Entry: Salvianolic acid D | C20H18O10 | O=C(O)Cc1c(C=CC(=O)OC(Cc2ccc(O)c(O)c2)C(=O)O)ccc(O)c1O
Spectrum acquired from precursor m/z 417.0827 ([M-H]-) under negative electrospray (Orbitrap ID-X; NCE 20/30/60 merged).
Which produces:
low, <5%	149.0601 [C9H9O2-]; 193.0503 [C10H9O4-]; 219.0293 [C11H7O5-]; 237.0399 [C11H9O6-]
mid, 5-30%	72.9926 [C2HO3-]; 123.0444 [C7H7O2-]; 135.0445 [C8H7O2-]; 147.0444 [C9H7O2-]; 157.0286 [C10H5O2-]; 158.0365 [C10H6O2-]; 174.0313 [C10H6O3-]; 179.0344 [C9H7O4-]; 373.0920 [C19H17O8-]; 417.0820 [C20H17O10-]
high, >30%	175.0397 [C10H7O3-]; 197.0454 [C9H9O5-]
